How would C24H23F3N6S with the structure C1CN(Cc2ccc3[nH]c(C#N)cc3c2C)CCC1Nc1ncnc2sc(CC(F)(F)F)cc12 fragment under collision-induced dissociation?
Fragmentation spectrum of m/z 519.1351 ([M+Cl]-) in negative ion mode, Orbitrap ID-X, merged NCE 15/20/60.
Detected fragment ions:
# above 30% of base peak
295.082 / 315.089 / 443.145 [C24H20FN6S-] / 463.150 [C24H21F2N6S-] / 483.157 [C24H22F3N6S-]
